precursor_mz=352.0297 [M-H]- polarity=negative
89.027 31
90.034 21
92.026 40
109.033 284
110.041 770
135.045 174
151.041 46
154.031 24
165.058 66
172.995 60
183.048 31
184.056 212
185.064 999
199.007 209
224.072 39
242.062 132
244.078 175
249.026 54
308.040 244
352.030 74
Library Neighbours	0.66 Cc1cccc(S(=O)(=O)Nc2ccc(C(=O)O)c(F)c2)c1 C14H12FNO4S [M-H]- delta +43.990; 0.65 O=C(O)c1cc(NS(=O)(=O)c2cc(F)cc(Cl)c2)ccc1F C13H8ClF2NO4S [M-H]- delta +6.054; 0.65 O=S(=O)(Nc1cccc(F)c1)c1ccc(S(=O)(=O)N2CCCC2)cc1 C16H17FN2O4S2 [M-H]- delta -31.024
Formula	C15H12FNO6S
Fragments	308.040 C14H11FNO4S-; 199.007 C8H7O4S-; 135.045 C8H7O2-; 110.041 C6H5FN-; 92.026 C6H4O-; 89.027 C6H3N-
Smiles	COC(=O)c1cccc(S(=O)(=O)Nc2ccc(F)c(C(=O)O)c2)c1
Instrument	Bruker timsTOF Pro 2
Collision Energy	40 eV
Ccs	176.4
